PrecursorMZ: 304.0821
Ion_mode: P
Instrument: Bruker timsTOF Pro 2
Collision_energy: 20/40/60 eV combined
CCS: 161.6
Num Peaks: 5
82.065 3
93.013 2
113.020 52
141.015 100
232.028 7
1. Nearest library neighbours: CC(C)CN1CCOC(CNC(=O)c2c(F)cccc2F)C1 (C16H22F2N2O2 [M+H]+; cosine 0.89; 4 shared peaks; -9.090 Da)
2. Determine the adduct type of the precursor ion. [M+H]+
3. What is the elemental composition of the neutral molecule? C13H15F2NO3S
4. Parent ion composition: C13H16F2NO3S+
5. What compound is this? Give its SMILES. CC1C(C)S(=O)(=O)CCN1C(=O)c1cc(F)cc(F)c1
